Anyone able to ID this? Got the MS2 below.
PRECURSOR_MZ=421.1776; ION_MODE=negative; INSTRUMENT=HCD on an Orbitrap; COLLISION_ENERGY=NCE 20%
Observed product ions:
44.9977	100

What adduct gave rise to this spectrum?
[M+HCOO]-
Provide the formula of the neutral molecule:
C20H25FN2O4
Annotated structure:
O=C(C1CC(=O)N(c2ccc(F)cc2)C1)N1CCOCC2(CCOCC2)C1
